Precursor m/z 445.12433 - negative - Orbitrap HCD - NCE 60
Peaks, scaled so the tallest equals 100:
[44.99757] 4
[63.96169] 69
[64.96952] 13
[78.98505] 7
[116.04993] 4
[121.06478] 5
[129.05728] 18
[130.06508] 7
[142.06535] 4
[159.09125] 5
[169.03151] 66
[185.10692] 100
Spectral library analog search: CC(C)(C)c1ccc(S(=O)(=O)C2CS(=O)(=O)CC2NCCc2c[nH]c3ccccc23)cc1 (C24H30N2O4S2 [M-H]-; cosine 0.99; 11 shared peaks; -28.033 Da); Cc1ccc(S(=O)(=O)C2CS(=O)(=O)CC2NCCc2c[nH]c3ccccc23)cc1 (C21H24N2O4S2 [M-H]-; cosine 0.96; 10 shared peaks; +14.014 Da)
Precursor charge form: [M-H]-
Give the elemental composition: C22H26N2O4S2
Canonical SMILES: c1(CCNC2CS(=O)(=O)CC2S(=O)(=O)c2ccc(CC)cc2)c[nH]c2ccccc12
